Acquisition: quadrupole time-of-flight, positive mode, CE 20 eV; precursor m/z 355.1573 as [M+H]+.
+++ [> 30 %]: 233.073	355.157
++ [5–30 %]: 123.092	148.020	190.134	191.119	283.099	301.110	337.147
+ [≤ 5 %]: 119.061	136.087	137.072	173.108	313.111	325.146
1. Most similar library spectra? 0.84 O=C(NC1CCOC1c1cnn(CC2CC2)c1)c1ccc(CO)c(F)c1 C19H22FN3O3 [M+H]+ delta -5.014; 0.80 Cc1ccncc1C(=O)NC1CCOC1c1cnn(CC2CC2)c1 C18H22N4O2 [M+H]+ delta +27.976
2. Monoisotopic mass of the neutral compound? 354.1492
3. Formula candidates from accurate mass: C19H19FN4O2 (+2.3 ppm), C19H22N4OS (-4.0 ppm), C22H26S2 (+6.9 ppm), C12H24FN4O5P (+9.0 ppm); 69 CHNOPSFCl formulas within 10 ppm
4. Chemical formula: C19H19FN4O2
5. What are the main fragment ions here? 301.110 C15H14FN4O2+, 233.073 C12H10FN2O2+, 123.092 C7H11N2+
6. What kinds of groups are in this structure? amide; nitrile; benzene ring; pyrazole; aryl fluoride
7. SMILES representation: N#Cc1cc(C(=O)NC2CCOC2c2cnn(CC3CC3)c2)ccc1F
